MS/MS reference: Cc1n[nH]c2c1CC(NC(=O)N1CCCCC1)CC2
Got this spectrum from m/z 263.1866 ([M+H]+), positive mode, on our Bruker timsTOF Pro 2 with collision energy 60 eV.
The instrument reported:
DOMINANT [30-100%]:
77.0398 / 93.0588 [C6H7N+] / 94.0663 [C6H8N+] / 95.0633 / 135.0925 [C8H11N2+]
INTERMEDIATE [5-30%]:
86.0972 [C5H12N+] / 91.0553 / 108.0815 [C7H10N+] / 118.0658 [C8H8N+] / 119.0618 [C7H7N2+] / 120.0690 [C7H8N2+] / 178.0987 [C9H12N3O+]
CCS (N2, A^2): 168.2
